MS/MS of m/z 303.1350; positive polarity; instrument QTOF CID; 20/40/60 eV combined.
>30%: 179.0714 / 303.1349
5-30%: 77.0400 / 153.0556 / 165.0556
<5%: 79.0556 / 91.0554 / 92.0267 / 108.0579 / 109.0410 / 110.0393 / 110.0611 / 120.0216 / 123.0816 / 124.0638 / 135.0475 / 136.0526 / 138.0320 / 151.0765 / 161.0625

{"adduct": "[M+H]+", "formula": "C16H18N2O4", "smiles": "COc1ccc(NCc2cc(OC)c3c(c2)OCCO3)cn1"}
